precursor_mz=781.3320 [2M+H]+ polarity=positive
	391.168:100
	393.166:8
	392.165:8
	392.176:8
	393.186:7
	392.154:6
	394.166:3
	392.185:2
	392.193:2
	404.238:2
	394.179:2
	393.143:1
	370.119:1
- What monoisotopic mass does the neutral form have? 390.1613
- Elemental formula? C20H26N2O4S
- MS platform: Bruker timsTOF Pro 2
- Which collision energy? 20 eV
- Collision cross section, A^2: 283.4
